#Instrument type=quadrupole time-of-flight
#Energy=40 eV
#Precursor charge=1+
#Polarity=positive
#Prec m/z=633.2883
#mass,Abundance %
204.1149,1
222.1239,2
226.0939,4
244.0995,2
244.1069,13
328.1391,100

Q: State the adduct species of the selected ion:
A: [2M+Na]+
Q: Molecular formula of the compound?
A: C14H19N5O3
Q: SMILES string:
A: CCc1cc(O)nc(CN2CC(O)CC2c2nc(C)no2)n1
